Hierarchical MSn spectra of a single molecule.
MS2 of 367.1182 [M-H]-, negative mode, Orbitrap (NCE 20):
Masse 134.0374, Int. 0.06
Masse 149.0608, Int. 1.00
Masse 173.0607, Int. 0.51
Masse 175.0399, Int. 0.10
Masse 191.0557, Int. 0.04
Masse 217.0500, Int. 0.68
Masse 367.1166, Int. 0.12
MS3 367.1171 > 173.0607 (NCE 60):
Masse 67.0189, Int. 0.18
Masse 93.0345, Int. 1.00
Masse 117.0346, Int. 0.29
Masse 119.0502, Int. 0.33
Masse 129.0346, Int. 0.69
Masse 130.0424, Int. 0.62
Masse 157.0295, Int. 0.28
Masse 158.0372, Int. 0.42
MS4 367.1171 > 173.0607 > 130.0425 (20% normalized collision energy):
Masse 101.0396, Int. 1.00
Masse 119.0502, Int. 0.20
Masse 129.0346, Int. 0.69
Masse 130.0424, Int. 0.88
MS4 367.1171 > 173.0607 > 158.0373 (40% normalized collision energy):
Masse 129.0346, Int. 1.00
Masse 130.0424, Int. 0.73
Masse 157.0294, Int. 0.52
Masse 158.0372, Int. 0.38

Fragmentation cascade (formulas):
C21H19O6- -(C10H10O4)-> C11H9O2- -(C2H3O)-> C9H6O-
C21H19O6- -(C10H10O4)-> C11H9O2- -(CH3)-> C10H6O2-
Determine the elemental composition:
C21H20O6
Natural-product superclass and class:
Shikimates and Phenylpropanoids; Diarylheptanoids; Linear diarylheptanoids
Molecular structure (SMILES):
COc1cc(C=CC(=O)C=C(O)C=Cc2ccc(O)c(OC)c2)ccc1O
Which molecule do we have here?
(1E,4Z,6E)-5-hydroxy-1,7-bis(4-hydroxy-3-methoxyphenyl)hepta-1,4,6-trien-3-one
Usual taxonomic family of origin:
Zingiberaceae
